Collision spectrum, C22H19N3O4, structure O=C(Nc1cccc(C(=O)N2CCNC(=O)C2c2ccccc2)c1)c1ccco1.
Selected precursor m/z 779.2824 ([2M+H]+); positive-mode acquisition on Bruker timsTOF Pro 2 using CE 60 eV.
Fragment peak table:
idx, M/Z, Abundance, Annotation
1, 175.088, 8, C10H11N2O+
2, 214.051, 71, C12H8NO3+
3, 257.091, 100, C14H13N2O3+
4, 319.108, 20, C19H15N2O3+
5, 390.143, 11, C22H20N3O4+
